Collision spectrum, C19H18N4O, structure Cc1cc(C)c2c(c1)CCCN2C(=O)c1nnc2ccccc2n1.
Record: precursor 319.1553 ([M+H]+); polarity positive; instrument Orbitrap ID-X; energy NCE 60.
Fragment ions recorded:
high (over 30%):
146.096 [C10H12N+]; 160.112 [C11H14N+]; 161.120 [C11H15N+]
mid (5 to 30%):
130.040 [C7H4N3+]; 145.089 [C10H11N+]; 160.076 [C10H10NO+]
low (up to 5%):
132.081 [C9H10N+]
